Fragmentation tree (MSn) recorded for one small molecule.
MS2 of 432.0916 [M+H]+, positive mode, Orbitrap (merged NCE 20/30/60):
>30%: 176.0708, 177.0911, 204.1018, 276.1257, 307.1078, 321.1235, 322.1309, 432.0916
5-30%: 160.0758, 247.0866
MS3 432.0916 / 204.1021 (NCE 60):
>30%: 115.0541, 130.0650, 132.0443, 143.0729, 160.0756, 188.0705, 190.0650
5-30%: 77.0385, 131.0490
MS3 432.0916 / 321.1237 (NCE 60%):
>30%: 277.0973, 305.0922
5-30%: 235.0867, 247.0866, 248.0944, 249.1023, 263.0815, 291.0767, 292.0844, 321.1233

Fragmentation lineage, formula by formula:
C20H23BrN3O3+, minus C8H9BrN2O gives C12H14NO2+
C20H23BrN3O3+, minus CH6BrN gives C19H17N2O3+
FORMULA	C20H22BrN3O3
SMILES	C(=O)(NC)N1N=C(c2ccc(Br)cc2)c2cc(OC)c(OC)cc2CC1C
NAME	(S)-1-(4-Bromophenyl)-7,8-dimethoxy-N,4-dimethyl-4,5-dihydro-3H-benzo[d][1,2]diazepine-3-carboxamide
